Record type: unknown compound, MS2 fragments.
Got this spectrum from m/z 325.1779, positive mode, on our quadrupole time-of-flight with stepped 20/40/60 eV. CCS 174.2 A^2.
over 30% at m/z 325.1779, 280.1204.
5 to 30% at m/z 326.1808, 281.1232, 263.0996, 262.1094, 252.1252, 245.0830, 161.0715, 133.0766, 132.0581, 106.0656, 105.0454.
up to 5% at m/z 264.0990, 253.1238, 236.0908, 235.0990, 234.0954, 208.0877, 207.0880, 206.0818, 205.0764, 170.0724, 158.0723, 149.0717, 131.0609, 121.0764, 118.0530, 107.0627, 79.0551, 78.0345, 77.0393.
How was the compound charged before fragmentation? [M+H]+
Based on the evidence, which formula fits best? C17H20N6O
Please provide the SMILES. CN(C)C(=O)c1c[nH]nc1C1CCCN(c2cccnc2C#N)C1
